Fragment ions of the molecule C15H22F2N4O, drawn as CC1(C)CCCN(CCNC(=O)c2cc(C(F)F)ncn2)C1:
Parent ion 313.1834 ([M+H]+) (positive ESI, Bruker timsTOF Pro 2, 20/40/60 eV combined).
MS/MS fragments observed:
+++ > 30 %: 200.0641 [C8H8F2N3O+]	313.1845 [C15H23F2N4O+]
++ 5–30 %: 114.1285 [C7H16N+]	129.0264 [C5H3F2N2+]	156.0377 [C6H4F2N3+]
+ ≤ 5 %: 109.0203	140.1440 [C9H18N+]	157.0213 [C6H3F2N2O+]	172.0687 [C7H8F2N3+]	182.0529 [C8H6F2N3+]
Collision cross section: 174.9
